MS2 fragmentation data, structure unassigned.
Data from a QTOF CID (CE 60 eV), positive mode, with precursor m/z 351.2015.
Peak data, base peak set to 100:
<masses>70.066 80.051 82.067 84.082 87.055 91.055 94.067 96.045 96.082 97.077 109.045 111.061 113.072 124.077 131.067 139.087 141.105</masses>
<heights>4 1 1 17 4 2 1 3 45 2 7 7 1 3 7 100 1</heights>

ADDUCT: [M+H]+
FRAGMENTS: 131.067 C7H9F2+; 96.082 C6H10N+; 87.055 C3H7N2O+; 84.082 C5H10N+; 70.066 C4H8N+
DIAGNOSTIC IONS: 84.082 = tetrahydropyridinium (piperidine type)
FORMULA: C15H25F3N4O2
RDBE: 4
SMILES: NC(=O)CN1CCC(NC(=O)NC2CCCC(C(F)(F)F)C2)CC1
